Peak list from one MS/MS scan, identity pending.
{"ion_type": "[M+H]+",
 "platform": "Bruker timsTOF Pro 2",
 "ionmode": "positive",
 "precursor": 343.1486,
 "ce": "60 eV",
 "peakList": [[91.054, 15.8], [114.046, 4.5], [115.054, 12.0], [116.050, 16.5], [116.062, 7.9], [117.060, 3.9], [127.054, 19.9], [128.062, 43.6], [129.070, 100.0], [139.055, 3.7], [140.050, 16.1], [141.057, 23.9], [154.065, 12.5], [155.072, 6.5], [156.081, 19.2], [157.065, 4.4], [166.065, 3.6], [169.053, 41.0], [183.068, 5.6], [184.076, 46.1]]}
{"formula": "C19H22N2O2S", "groups": "amide, thioether, benzene ring, pyridine, piperidine", "smiles": "CSC1CCN(C(=O)c2ccc(Oc3cccc(C)c3)cn2)CC1", "name": "5-(3-methylphenoxy)-2-[4-(methylsulfanyl)piperidine-1-carbonyl]pyridine"}
